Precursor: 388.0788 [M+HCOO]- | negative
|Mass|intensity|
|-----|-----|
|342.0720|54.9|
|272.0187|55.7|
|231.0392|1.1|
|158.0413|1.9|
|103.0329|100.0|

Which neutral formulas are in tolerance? C14H15F2N3O3S (+1.1 ppm), C11H16F3N3O4S (-2.2 ppm), C15H18ClNO6 (-4.9 ppm); 48 CHNOPSFCl formulas within 5 ppm
Formula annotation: C14H15F2N3O3S
Major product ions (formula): 342.0720 C14H14F2N3O3S-, 103.0329 C3H7N2S-
Give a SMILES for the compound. CN=C1SC(CC(=O)Nc2ccc(OC(F)F)cc2)C(=O)N1C
MS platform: Orbitrap ID-X
CE: 20% (normalized)
